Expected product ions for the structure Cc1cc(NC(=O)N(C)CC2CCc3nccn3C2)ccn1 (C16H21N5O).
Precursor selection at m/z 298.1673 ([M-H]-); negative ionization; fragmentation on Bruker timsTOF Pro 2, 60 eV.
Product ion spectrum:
80.0381	41 C4H4N2-
93.0454	4 C5H5N2-
107.0614	100 C6H7N2-
108.0566	3
121.0771	20 C7H9N2-
